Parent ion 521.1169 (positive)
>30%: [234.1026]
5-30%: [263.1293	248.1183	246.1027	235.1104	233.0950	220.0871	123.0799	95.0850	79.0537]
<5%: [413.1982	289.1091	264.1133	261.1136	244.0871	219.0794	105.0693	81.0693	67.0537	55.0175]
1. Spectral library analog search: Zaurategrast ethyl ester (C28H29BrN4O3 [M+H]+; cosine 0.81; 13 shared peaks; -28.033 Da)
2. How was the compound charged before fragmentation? [M+H]+
3. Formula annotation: C26H25BrN4O3
4. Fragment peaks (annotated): 123.0799 C8H11O+, 105.0693 C8H9+, 95.0850 C7H11+, 79.0537 C6H7+, 67.0537 C5H7+
5. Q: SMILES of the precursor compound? O=C(O)C(Cc1ccc(Nc2nccc3ccncc23)cc1)NC1=C(Br)C(=O)C12CCCCC2
6. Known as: Zaurategrast
7. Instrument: Orbitrap ID-X
8. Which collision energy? NCE 60
